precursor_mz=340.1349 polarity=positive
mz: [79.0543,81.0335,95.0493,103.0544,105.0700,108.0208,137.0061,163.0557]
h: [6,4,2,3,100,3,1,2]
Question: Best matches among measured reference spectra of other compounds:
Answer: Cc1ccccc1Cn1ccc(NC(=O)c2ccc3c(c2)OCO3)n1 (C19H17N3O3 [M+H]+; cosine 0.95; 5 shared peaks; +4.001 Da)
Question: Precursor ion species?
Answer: [M+H]+
Question: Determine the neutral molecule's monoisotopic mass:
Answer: 339.1271
Question: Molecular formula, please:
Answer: C20H18FNO3
Question: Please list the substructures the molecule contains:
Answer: amide; benzene ring; furan; aryl fluoride
Question: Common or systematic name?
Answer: 5-[(4-fluorophenoxy)methyl]-N-(4-methylbenzyl)-2-furamide
Question: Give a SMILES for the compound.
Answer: Cc1ccc(CNC(=O)c2ccc(COc3ccc(F)cc3)o2)cc1
Question: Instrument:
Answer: Orbitrap ID-X
Question: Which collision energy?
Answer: NCE 60%
